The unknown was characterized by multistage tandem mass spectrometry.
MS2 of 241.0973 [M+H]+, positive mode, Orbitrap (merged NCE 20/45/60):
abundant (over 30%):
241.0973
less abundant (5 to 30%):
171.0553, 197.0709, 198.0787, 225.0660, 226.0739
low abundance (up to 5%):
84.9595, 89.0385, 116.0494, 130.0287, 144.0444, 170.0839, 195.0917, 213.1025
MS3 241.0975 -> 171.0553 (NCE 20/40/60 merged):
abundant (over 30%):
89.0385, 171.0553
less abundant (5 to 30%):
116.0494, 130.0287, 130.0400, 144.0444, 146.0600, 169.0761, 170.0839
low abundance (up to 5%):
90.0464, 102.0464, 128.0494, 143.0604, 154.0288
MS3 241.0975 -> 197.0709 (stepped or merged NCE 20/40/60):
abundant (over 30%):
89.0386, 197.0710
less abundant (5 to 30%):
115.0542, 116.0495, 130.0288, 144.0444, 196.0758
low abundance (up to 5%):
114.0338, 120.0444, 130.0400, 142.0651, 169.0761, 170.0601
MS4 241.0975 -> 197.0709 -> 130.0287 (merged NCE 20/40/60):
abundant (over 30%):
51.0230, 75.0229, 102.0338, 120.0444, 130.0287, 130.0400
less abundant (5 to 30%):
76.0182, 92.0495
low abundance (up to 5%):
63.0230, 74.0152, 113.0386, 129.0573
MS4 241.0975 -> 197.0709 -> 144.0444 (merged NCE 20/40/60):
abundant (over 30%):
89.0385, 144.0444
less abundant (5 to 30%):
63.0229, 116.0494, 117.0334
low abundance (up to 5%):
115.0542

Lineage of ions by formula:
C14H13N2O2+ -(C4H6O)-> C10H7N2O+
C14H13N2O2+ -(C2H4O)-> C12H9N2O+ -(C3H3N)-> C9H6NO+
FORMULA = C14H12N2O2
SMILES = CC(C)c1nc2c([nH]1)C(=O)C(=O)c1ccccc1-2
